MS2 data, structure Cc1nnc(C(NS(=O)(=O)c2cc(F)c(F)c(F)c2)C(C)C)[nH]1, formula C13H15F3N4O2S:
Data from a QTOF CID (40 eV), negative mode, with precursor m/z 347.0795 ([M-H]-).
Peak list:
large: 209.9839 [C6H3F3NO2S-] 146.0224. medium: 147.0068. small: 77.9658 [NO2S-].
Collision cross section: 170.8
